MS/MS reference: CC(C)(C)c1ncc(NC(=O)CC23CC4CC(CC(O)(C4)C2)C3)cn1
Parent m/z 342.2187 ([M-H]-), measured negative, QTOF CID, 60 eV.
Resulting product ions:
123.092 24
134.073 175
135.081 304
150.104 999
191.108 41
312.173 47
314.224 20
324.210 27
326.188 590
342.221 298
CCS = 196.8
